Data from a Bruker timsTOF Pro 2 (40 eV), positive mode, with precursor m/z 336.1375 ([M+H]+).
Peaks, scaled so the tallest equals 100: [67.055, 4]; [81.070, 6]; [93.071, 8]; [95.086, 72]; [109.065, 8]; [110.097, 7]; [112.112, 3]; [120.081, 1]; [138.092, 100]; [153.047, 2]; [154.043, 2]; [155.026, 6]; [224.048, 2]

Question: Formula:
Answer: C18H22ClNO3
Question: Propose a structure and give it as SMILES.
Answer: C1CCC2CCN(C(=O)CC(C)(C(=O)O)c3ccc(Cl)cc3)C12
Question: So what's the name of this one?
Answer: 2-(4-chlorophenyl)-2-methyl-4-{octahydrocyclopenta[b]pyrrol-1-yl}-4-oxobutanoic acid
